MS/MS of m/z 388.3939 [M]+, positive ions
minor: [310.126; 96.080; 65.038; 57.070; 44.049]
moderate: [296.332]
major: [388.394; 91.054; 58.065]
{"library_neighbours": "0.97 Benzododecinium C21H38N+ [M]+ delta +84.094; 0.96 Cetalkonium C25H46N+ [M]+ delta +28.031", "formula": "C27H50N+", "fragments": "296.332 C20H42N+; 91.054 C7H7+; 58.065 C3H8N+", "neutral_losses": "C7H8 (toluene) to 296.332", "smiles": "CCCCCCCCCCCCCCCCCC[N+](C)(C)Cc1ccccc1", "name": "N-Benzyldimethylstearyl ammonium", "instrument": "Orbitrap ID-X", "collision_energy": "NCE 20/45/60 merged"}
